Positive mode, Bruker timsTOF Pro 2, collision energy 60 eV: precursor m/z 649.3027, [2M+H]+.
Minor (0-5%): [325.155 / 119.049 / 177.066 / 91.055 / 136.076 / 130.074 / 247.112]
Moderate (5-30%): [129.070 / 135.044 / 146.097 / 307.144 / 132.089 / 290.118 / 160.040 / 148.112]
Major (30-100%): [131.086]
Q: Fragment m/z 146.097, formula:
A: C10H12N+
Q: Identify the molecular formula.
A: C19H20N2O3
Q: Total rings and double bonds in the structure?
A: 11
Q: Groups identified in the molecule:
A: carboxylic acid; urea; benzene ring
Q: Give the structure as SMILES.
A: O=C(NCc1cccc(C(=O)O)c1)NCC1CCc2ccccc21
